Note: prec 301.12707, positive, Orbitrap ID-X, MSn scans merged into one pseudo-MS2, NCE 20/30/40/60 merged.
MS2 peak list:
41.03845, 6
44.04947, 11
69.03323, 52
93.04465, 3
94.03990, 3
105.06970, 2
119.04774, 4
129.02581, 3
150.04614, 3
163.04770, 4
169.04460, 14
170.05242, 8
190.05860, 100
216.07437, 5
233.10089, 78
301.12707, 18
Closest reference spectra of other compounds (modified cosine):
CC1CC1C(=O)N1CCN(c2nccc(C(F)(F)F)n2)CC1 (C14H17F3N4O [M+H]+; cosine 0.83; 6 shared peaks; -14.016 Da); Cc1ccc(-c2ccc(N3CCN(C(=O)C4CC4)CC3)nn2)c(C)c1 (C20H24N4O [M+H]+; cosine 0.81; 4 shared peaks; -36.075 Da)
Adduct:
[M+H]+
Possible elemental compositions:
C13H15F3N4O (0.0 ppm), C9H21ClN4O5 (-0.8 ppm), C10H22ClFN4OS (+3.7 ppm), C9H17N8O2P (-4.7 ppm); 20 CHNOPSFCl formulas within 5 ppm
Give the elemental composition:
C13H15F3N4O
Major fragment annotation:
233.10089 C9H12F3N4+; 216.07437 C9H9F3N3+; 190.05860 C7H7F3N3+; 170.05242 C7H6F2N3+; 119.04774 C6H5N3+; 69.03323 C4H5O+; 44.04947 C2H6N+; 41.03845 C3H5+
Substructures:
amide; piperazine; pyrimidine; trifluoromethyl
Inferred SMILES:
O=C(C1CC1)N1CCN(c2nccc(C(F)(F)F)n2)CC1
